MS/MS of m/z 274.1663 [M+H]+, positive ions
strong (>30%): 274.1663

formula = C14H19N5O
rdbe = 8
instrument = Orbitrap ID-X
collision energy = NCE 20
